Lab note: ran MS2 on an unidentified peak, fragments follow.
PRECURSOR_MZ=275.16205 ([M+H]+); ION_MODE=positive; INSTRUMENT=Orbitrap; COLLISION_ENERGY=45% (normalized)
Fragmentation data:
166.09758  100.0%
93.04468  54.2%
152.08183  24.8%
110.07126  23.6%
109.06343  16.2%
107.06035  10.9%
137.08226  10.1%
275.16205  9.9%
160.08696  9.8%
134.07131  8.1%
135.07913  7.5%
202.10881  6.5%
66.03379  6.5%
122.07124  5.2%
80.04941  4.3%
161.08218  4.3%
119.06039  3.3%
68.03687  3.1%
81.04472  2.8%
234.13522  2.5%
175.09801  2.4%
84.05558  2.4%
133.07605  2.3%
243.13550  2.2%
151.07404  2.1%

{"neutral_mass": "274.1542", "precursor_ion": "C13H19N6O+", "formula": "C13H18N6O", "rdbe": "8", "groups": "methoxy; pyrimidine", "smiles": "c1(N2CC(c3n[nH]c(C)n3)C2)cc(C)nc(COC)n1"}
